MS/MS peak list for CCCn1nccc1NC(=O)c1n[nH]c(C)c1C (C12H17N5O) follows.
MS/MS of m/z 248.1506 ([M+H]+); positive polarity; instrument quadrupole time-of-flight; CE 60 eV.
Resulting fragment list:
| peak_mz | I |
| --- | --- |
| 82.0406 | 2.9 |
| 84.0563 | 11.6 |
| 95.0612 | 5.2 |
| 110.0359 | 6.9 |
| 123.0558 | 100.0 |
